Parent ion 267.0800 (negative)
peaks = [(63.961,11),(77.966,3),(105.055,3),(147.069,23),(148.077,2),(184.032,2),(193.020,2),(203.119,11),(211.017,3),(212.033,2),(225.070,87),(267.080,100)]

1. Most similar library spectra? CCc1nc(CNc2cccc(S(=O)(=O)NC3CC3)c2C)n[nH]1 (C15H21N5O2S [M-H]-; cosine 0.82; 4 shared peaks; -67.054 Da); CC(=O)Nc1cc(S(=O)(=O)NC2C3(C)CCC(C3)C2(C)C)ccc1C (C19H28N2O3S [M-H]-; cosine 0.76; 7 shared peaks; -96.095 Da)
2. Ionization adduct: [M-H]-
3. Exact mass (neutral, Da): 268.0882
4. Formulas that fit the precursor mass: C15H12F4 (-0.9 ppm), C10H18F2N2S2 (-2.5 ppm), C12H16N2O3S (-3.3 ppm), C9H18Cl2N4O (+5.6 ppm), C8H18ClN4O2P (+6.3 ppm); 27 CHNOPSFCl formulas within 10 ppm
5. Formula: C12H16N2O3S
6. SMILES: C=CCNS(=O)(=O)c1ccc(C)c(NC(C)=O)c1
7. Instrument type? Bruker timsTOF Pro 2
8. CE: 20/40/60 eV combined
9. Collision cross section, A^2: 168.2
